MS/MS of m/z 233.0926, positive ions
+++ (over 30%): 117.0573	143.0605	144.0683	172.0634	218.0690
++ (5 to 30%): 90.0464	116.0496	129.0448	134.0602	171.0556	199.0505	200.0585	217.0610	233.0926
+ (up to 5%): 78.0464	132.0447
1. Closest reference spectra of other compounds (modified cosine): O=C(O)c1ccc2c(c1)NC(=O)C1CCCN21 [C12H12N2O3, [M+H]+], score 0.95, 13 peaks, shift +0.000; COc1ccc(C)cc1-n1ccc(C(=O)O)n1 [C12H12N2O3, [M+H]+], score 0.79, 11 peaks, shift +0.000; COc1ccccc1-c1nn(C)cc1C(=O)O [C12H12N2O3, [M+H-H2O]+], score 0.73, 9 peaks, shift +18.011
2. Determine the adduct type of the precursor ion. [M+H]+
3. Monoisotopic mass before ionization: 232.0848
4. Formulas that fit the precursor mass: C12H12N2O3 (+2.3 ppm), C10H14F2N2S (+3.2 ppm), C10H17O4P (-4.8 ppm), C9H16ClF3O (+4.9 ppm); 6 CHNOPSFCl formulas within 5 ppm
5. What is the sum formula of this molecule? C12H12N2O3
6. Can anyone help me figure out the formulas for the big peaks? 218.0690 C11H10N2O3+, 217.0610 C11H9N2O3+, 200.0585 C11H8N2O2+, 172.0634 C10H8N2O+, 171.0556 C10H7N2O+, 144.0683 C9H8N2+, 143.0605 C9H7N2+, 90.0464 C7H6+
7. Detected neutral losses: CH3 (a methyl radical) to 218.0690
8. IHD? 8
9. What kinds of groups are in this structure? carboxylic acid; methoxy; benzene ring; imidazole
10. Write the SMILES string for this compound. COc1ccc(C)cc1-n1cnc(C(=O)O)c1
11. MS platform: Orbitrap ID-X
12. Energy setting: NCE 60%
